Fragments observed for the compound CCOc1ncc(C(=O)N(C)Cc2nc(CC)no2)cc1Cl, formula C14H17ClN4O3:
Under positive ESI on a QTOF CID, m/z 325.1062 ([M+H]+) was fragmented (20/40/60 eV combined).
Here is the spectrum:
strong (>30%): 155.9853 [C6H3ClNO2+] 184.0166 [C8H7ClNO2+]
medium (5-30%): 127.9903 [C5H3ClNO+] 72.9842
weak (<5%): 99.9951 [C4H3ClN+] 142.0980 [C6H12N3O+]
Ion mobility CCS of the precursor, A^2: 179.0
